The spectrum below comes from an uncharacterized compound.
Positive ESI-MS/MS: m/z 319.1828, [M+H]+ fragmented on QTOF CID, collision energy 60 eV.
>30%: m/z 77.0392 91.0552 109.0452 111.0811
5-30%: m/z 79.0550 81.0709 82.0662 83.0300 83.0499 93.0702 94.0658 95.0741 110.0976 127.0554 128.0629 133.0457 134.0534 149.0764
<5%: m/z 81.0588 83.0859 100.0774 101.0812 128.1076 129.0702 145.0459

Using [M+H]+, the arithmetic 319.1828 - 1.0073 gives 318.1755 Da for M.
10 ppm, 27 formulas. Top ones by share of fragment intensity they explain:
C11H23FN8S +1.5 ppm, 92%
C18H23FN2O2 +3.7 ppm, 99%
C13H21F3N6 -7.7 ppm, 93%
C11H20F2N8O +8.5 ppm, 96%
best_formula=C18H23FN2O2 ppm_error=+3.7 rdbe=8
Main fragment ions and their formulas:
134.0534 C9H7F+, loss of C9H17N2O2
111.0811 C7H11O+, loss of C11H13FN2O
110.0976 C7H12N+, loss of C11H12FNO2
109.0452 C7H6F+, loss of C11H18N2O2; fluorobenzyl
93.0702 C7H9+, loss of C11H15FN2O2
Parts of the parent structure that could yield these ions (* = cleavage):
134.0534 *CC(C*)c1ccccc1F
111.0811 *C1CC12CCOCC2
109.0452 *C(*)c1ccccc1F
Assigned: 3-{6-oxaspiro[2.5]octan-1-yl}-1-[(1r,3r)-3-(2-fluorophenyl)cyclobutyl]urea / C18H23FN2O2 / O=C(NC1CC(c2ccccc2F)C1)NC1CC12CCOCC2
